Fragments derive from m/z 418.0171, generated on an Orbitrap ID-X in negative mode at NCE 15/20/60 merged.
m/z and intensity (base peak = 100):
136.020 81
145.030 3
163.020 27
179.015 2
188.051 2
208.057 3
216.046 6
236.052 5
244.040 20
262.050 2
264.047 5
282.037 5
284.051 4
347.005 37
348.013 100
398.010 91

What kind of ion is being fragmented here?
[M-H]-
Neutral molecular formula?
C17H10F5NO4S
Which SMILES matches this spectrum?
Fc1cc(C#N)cc(Oc2ccc(S(=O)(=O)C(F)F)c3c2CC(F)(F)C3O)c1
Name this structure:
(Rac)-PT2399
